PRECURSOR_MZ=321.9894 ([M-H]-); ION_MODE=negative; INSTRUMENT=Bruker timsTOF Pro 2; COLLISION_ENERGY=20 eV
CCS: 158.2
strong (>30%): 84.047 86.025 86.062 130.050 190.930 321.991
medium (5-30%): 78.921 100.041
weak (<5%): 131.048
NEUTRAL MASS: 322.9969
PRECURSOR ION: C11H11BrF2NO3-
FRAGMENTS: 130.050 C5H8NO3-, 86.062 C4H8NO-, 86.025 C3H4NO2-
FORMULA: C11H12BrF2NO3
RDBE: 5
GROUPS: amide, alcohol, benzene ring, aryl fluoride, aryl bromide
SMILES: CC(O)C(CO)NC(=O)c1cc(F)cc(Br)c1F
NAME: 3-bromo-N-[(2R,3R)-1,3-dihydroxybutan-2-yl]-2,5-difluorobenzamide
